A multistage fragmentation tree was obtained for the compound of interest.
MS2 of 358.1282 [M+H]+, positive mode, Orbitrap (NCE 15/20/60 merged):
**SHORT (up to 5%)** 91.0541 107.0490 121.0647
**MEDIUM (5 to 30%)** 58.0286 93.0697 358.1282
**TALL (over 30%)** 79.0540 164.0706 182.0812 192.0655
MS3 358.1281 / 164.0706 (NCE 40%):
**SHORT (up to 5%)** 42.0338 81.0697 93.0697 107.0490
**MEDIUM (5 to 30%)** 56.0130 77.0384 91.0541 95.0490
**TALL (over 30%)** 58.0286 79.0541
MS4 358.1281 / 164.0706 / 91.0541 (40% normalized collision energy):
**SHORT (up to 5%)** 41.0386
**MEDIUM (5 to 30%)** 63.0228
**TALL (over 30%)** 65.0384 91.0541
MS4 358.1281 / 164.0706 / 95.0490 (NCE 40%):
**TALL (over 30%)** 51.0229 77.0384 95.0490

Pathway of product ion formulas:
C19H20NO6+, minus C10H10O4 gives C9H10NO2+, minus C2H3NO2 gives C7H7+
C19H20NO6+, minus C10H10O4 gives C9H10NO2+, minus C3H3NO gives C6H7O+
{"formula": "C19H19NO6", "smiles": "O=C(CN1C(=O)C2CC=CCC2C1=O)OCC(=O)c1ccc(OC)cc1"}
